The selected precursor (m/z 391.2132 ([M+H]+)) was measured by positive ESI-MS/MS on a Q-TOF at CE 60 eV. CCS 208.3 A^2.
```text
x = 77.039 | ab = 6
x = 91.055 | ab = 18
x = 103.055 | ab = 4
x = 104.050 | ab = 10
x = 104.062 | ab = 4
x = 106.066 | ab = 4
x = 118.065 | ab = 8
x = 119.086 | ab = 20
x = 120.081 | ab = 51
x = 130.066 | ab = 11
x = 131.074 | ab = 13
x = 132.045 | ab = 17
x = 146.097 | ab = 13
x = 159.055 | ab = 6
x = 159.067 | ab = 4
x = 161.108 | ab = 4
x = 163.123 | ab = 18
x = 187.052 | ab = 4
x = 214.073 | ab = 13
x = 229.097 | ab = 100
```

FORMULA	C23H26N4O2
NAME	3-(4-phenylpiperazine-1-carbonyl)-1-[3-(propan-2-yl)phenyl]-1H-pyrazol-4-ol
SMILES	CC(C)c1cccc(-n2cc(O)c(C(=O)N3CCN(c4ccccc4)CC3)n2)c1
